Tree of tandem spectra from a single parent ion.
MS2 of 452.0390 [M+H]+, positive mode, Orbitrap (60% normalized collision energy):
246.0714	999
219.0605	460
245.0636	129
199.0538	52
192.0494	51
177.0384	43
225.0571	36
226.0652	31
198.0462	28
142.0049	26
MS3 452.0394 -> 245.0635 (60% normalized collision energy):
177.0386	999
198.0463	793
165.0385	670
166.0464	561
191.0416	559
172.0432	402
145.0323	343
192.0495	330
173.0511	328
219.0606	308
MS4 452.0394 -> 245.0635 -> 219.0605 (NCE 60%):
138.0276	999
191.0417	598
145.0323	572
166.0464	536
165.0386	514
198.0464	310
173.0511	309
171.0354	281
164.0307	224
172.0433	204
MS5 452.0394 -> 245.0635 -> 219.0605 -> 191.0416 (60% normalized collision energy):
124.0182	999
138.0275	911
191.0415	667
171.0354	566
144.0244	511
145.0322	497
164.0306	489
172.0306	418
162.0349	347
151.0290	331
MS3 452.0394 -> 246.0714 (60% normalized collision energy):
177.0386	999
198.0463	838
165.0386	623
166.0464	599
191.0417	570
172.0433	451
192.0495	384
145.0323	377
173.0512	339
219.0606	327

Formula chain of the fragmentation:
C18H13ClF2N5O3S+ -(C6H6ClNO3S)-> C12H7F2N4+ -(CN)-> C11H7F2N3+ -(CH2N)-> C10H5F2N2+
Question: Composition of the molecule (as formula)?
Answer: C18H12ClF2N5O3S
Question: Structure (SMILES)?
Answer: COc1ncc(Cl)cc1S(=O)(=O)Nc1ccc(F)c(C#Cc2cnc(N)nc2)c1F
Question: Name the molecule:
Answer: GCN2iB
